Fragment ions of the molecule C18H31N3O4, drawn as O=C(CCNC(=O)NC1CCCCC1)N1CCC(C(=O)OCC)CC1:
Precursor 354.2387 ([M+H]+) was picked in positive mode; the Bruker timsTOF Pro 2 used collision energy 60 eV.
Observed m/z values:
82.0658 (6), 84.0810 (61), 94.0653 (10), 110.0604 (14), 112.0762 (100), 113.0604 (4), 128.0712 (14), 130.0869 (11), 156.1025 (13), 158.1182 (55), 184.0974 (11), 212.1289 (23)
CCS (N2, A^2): 197.1
